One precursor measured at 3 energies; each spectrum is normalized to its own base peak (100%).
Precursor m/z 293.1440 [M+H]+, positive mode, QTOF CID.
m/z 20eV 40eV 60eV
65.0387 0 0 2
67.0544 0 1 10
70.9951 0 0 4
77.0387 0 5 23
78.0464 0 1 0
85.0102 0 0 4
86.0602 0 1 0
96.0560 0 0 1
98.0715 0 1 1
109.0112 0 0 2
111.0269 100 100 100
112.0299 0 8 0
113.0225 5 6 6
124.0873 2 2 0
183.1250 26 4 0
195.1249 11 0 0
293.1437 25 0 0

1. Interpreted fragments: 195.1249 C9H15N4O+, 183.1250 C8H15N4O+, 111.0269 C6H7S+
2. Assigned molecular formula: C14H20N4OS
3. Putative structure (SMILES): CCn1cnnc1C1CN(Cc2sccc2C)CCO1
